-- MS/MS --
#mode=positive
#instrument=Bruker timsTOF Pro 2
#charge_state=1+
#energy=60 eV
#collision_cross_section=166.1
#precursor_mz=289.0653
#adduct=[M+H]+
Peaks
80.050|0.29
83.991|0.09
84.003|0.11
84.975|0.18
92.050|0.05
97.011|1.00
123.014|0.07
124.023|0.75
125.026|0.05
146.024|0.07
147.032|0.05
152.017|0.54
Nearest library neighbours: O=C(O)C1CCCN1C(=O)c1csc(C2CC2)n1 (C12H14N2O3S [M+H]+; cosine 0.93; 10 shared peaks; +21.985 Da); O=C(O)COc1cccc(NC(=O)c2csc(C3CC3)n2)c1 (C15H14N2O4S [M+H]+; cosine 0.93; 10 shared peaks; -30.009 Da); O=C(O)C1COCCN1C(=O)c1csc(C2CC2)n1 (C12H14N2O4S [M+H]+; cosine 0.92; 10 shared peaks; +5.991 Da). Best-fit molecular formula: C14H12N2O3S. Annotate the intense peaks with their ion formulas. 152.017 C7H6NOS+; 124.023 C6H6NS+; 123.014 C6H5NS+; 83.991 C3H2NS+; 80.050 C5H6N+. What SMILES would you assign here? O=C(Nc1ccc2c(c1)OCO2)c1csc(C2CC2)n1.
